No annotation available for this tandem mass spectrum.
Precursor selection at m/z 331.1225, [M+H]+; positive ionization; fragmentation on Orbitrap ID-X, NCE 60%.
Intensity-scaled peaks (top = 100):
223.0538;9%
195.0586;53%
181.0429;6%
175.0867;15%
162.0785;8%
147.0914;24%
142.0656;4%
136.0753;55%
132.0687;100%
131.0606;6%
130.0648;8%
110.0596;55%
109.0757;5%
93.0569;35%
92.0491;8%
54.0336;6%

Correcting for [M+H]+, the parent compound comes out at 331.1225 - 1.0073 = 330.1152 Da.
Formula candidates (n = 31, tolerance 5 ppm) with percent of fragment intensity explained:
C16H18N4O2S +0.5 ppm, 100%
C15H20ClFN2O3 +1.7 ppm, 99%
C14H20FN2O4P +2.3 ppm, 100%
C13H19FN4O3S -2.9 ppm, 100%
C14H23N2O3PS -4.5 ppm, 100%
Parsimony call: C16H18N4O2S (+0.5 ppm, RDBE 10) beats C14H20FN2O4P, which covers the fragments equally but needs more heteroatom kinds.
Breaking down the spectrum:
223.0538 C10H11N2O2S+, loss of C6H8N2
195.0586 C9H11N2OS+, loss of C7H8N2O
175.0867 C10H11N2O+, loss of C6H8N2OS
162.0785 C9H10N2O+, loss of C7H9N2OS
147.0914 C9H11N2+, loss of C7H8N2O2S
132.0687 C8H8N2+, loss of C8H11N2O2S
93.0569 C6H7N+, loss of C10H12N3O2S
92.0491 C6H6N+, loss of C10H13N3O2S
54.0336 C3H4N+, loss of C13H15N3O2S
Q: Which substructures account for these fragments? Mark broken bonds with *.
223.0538 *C(=O)CC1CSc2nc(C)c(C)c(=O)n21
195.0586 *CC1CSc2nc(C)c(C)c(=O)n21
175.0867 *CC(*)CC(=O)NCc1ccccn1
162.0785 *C(*)CC(=O)NCc1ccccn1
Solution: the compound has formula C16H18N4O2S and SMILES Cc1nc2n(c(=O)c1C)C(CC(=O)NCc1ccccn1)CS2.
